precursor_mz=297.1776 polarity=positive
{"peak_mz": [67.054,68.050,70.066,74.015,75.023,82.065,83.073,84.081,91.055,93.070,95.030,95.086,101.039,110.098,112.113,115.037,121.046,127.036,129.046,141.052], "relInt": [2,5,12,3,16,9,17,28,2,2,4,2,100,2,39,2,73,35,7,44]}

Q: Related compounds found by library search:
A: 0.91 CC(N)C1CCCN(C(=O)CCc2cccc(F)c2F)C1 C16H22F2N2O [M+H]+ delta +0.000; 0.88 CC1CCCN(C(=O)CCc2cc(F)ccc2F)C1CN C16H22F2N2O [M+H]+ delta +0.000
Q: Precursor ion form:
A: [M+H]+
Q: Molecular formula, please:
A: C16H22F2N2O
Q: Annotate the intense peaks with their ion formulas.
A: 141.052 C8H7F2+; 127.036 C7H5F2+; 112.113 C7H14N+; 84.081 C5H10N+; 83.073 C5H9N+
Q: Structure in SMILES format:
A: CC(N)C1CCCN(C(=O)CCc2cc(F)ccc2F)C1
Q: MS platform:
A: Bruker timsTOF Pro 2
Q: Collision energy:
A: 60 eV
Q: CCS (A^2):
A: 159.7
